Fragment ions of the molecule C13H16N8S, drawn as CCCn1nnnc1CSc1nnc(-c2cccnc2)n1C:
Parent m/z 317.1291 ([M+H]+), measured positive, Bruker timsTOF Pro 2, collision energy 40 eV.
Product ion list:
Strong [>30%] | 105.045, 119.060
Medium [5-30%] | 78.033, 97.077, 132.058, 161.083, 191.033, 191.039, 192.047, 193.056, 232.065
Weak [<5%] | 134.064
Ion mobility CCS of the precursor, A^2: 176.4
